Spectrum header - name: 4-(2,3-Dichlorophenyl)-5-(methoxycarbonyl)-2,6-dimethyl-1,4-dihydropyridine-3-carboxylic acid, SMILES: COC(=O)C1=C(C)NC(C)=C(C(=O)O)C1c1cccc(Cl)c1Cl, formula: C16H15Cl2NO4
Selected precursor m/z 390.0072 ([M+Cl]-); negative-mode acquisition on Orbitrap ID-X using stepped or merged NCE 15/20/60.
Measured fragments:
s, > 30 %:
208.0611 [C10H10NO4-]
m, 5–30 %:
149.0474 [C8H7NO2-] 150.0554 [C8H8NO2-] 164.0710 [C9H10NO2-] 326.0357 [C15H14Cl2NO3-] 354.0301 [C16H14Cl2NO4-]
